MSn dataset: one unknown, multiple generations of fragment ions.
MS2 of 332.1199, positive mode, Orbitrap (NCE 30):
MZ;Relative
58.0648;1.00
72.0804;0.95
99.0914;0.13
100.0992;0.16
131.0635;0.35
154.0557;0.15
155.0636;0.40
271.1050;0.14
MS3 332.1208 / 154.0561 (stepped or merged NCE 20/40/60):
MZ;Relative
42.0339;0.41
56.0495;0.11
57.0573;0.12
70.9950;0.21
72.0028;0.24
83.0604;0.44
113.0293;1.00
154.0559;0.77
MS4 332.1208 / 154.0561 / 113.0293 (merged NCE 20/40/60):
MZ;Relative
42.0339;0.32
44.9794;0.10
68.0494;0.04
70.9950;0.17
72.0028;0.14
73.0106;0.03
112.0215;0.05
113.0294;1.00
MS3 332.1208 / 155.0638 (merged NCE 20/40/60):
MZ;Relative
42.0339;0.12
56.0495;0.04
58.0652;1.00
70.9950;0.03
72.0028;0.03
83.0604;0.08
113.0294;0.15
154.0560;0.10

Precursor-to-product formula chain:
C12H22N5O2S2+, minus C5H12N3O2S gives C7H10N2S+, minus C2H3N gives C5H7NS+
C12H22N5O2S2+, minus C5H11N3O2S gives C7H11N2S+
- Which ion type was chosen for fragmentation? [M+H]+
- Formula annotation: C12H21N5O2S2
- Based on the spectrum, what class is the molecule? Azoles / Thiazoles
- Molecular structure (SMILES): CNC(=C[N+](=O)[O-])NCCSCc1csc(CN(C)C)n1
- Which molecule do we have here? Axid Ar
